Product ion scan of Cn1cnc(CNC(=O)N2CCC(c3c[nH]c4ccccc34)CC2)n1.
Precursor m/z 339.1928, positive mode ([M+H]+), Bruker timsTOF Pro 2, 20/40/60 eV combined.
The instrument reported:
major (30-100%): 96.056 [C4H6N3+]; 130.066 [C9H8N+]; 139.062 [C5H7N4O+]; 143.074 [C10H9N+]; 201.139 [C13H17N2+] | moderate (5-30%): 84.082 [C5H10N+]; 154.066 [C11H8N+]; 156.081 [C11H10N+]; 167.074 [C12H9N+]; 168.081 [C12H10N+]; 172.077; 182.097 [C13H12N+]; 199.087 [C12H11N2O+]; 227.119 [C14H15N2O+]; 339.193 [C18H23N6O+] | minor (0-5%): 115.055 [C9H7+]; 129.070 [C10H9+]; 142.065 [C10H8N+]; 169.089 [C12H11N+]; 184.113 [C13H14N+]
